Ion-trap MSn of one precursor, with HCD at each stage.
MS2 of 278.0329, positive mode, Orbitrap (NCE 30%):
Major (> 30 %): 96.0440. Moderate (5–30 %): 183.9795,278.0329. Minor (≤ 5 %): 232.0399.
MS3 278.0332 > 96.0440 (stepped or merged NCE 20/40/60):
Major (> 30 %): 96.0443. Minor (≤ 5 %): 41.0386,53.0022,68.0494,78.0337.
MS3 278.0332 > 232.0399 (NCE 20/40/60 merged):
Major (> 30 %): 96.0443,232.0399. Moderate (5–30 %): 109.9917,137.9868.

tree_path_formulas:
C12H9ClN3O3+ -(C7H3ClN2O2)-> C5H6NO+
C12H9ClN3O3+ -(NO2)-> C12H9ClN2O+
1. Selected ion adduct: [M+H]+
2. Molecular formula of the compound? C12H8ClN3O3
3. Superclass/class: Benzenoids > Benzene and substituted derivatives > Benzoic acids and derivatives
4. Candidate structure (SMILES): O=C(Nc1ccncc1)c1cc([N+](=O)[O-])ccc1Cl
